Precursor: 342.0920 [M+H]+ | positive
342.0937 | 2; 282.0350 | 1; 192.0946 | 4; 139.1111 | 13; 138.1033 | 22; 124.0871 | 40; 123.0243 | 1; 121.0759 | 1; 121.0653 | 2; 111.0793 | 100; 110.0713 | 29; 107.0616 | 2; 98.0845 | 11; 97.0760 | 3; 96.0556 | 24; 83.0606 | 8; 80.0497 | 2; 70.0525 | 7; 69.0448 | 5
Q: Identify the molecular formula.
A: C14H16FN3O4S
Q: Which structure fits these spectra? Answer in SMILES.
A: CC(C)c1nn(C)cc1NS(=O)(=O)c1cccc(C(=O)O)c1F
Q: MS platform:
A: Bruker timsTOF Pro 2
Q: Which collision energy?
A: 40 eV
Q: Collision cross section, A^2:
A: 173.5
